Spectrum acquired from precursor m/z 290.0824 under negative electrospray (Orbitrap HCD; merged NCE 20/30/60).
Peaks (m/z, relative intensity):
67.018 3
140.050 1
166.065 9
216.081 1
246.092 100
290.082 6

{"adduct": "[M-H]-", "formula": "C18H13NO3", "neutral_losses": "CO2 (carbon dioxide) to 246.092", "smiles": "O=C(O)c1c2c(nc3ccccc13)C(=Cc1ccco1)CC2"}
